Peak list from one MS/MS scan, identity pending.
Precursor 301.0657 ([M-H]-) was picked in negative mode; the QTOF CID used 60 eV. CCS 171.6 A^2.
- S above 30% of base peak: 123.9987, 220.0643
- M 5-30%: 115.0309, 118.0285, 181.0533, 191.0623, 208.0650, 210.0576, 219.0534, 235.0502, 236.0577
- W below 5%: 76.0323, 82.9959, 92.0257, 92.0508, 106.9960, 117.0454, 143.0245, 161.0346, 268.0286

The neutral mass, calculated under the [M-H]- assumption, is 301.0657 + 1.0073 = 302.0730 Da.
The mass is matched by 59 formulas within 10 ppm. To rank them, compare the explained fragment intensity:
C12H15FN2O4S -2.3 ppm, 100%
C9H15N6O2PS +4.9 ppm, 100%
C8H11FN8O2S +6.6 ppm, 100%
C15H14N2O3S +1.5 ppm, 98%
Result: C15H14N2O3S (+1.5 ppm, RDBE 10). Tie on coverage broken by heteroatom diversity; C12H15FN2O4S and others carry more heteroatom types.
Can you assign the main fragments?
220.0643 C14H8N2O-, loss of CH5O2S
219.0534 C14H7N2O-, loss of CH6O2S
123.9987 C6H4OS-, loss of C9H9N2O2
118.0285 C7H4NO-, loss of C8H9NO2S
115.0309 C7H3N2-, loss of C8H10O3S
Putative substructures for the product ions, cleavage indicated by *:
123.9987 *c1ccc(S(*)=O)cc1
118.0285 *c1ccccc1C(N)=O
Assigned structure c1(C(=O)Nc2ccccc2C(N)=O)ccc(S(C)=O)cc1; molecular formula C15H14N2O3S.
